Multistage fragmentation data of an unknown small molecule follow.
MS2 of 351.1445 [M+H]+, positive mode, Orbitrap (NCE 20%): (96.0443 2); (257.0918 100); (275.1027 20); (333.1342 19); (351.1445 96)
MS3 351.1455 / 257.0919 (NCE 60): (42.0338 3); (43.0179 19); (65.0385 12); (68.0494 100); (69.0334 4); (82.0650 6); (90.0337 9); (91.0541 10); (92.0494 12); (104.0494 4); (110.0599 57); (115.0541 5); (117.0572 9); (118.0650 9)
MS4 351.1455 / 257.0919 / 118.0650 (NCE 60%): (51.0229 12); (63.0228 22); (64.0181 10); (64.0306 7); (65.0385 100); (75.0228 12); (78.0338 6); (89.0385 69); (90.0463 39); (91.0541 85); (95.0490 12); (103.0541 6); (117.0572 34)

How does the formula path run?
C19H19N4O3+, minus C5H6N2 gives C14H13N2O3+, minus C6H5NO3 gives C8H8N+
What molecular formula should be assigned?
C19H18N4O3
SMILES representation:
Cc1noc(C)c1CC(=O)Nc1cccc(C(=O)Nc2ccccn2)c1
Title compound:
3-[2-(3,5-dimethyl-1,2-oxazol-4-yl)acetamido]-N-(pyridin-2-yl)benzamide
